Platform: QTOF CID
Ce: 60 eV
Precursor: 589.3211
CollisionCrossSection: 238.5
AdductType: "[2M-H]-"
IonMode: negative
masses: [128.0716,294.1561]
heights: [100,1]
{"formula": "C13H21N5O3", "fragments": "128.0716 C6H10NO2-", "smiles": "C1CC(C(=O)O)CC1NC(=O)NCCn1cnnc1CC"}
